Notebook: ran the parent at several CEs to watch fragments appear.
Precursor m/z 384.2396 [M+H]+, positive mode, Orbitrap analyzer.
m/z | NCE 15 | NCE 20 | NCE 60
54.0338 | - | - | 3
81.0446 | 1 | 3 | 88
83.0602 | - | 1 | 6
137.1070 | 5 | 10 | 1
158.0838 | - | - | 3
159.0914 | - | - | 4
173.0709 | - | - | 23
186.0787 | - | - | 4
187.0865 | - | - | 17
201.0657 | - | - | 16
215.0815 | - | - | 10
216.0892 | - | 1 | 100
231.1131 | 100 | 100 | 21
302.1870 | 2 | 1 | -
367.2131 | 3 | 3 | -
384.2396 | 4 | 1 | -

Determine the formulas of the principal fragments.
231.1131 C13H15N2O2+; 215.0815 C12H11N2O2+; 187.0865 C11H11N2O+; 81.0446 C4H5N2+
Molecular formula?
C21H29N5O2
Give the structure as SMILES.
COc1cc(OC)cc(C(NCc2cnn(C(C)(C)C)c2)c2nccn2C)c1
